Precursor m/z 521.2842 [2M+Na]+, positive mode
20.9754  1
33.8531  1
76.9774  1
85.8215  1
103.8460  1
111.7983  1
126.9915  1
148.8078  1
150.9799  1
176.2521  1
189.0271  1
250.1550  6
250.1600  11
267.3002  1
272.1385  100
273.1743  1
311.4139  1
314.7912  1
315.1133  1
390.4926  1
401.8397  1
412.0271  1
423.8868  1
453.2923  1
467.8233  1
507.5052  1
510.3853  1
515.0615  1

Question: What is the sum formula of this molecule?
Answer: C13H19N3O2
Question: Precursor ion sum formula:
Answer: C26H38N6NaO4+
Question: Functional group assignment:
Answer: amide; morpholine; pyrazole
Question: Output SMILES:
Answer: [nH]1nc(C)cc1C(=O)N1CCOC2CCCCC21
Question: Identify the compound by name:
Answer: 4-(3-methyl-1H-pyrazole-5-carbonyl)-octahydro-2H-1,4-benzoxazine
Question: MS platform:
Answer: Bruker timsTOF Pro 2
Question: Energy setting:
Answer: 20/40/60 eV combined
Question: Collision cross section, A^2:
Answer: 228.8
